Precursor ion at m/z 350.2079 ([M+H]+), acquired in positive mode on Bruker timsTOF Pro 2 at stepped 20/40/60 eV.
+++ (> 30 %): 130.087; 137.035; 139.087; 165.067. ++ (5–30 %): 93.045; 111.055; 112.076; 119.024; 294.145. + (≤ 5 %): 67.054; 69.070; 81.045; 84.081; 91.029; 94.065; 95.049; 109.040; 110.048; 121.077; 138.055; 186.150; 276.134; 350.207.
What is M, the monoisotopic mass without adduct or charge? 349.2002. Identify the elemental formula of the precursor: C18H28N3O4+. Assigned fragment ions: 165.067 C8H9N2O2+, 139.087 C7H11N2O+, 130.087 C6H12NO2+. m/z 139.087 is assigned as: C7H11N2O+. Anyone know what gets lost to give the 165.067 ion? C10H19NO2. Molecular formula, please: C18H27N3O4. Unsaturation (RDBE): 7. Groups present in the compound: ester, urea, pyridine. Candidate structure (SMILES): CCn1cccc(NC(=O)NC2CCCC2C(=O)OC(C)(C)C)c1=O.
